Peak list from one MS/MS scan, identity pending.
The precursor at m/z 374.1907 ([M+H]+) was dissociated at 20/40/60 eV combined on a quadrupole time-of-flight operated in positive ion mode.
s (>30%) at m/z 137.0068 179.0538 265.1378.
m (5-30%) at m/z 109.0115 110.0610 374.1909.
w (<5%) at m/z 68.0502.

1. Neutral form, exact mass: 373.1824
2. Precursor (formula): C20H28N3O2S+
3. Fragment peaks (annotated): 265.1378 C14H21N2OS+; 179.0538 C10H11OS+; 137.0068 C7H5OS+
4. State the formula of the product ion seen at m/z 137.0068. C7H5OS+
5. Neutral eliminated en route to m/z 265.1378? C6H7NO
6. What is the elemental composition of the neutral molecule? C20H27N3O2S
7. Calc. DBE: 9
8. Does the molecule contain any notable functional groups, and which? amide, tertiary amine, thioether, benzene ring, piperazine
9. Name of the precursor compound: 1-[(3,5-dimethyl-1,2-oxazol-4-yl)methyl]-4-[4-(propan-2-ylsulfanyl)benzoyl]piperazine
10. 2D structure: C1CN(Cc2c(C)noc2C)CCN1C(=O)c1ccc(SC(C)C)cc1
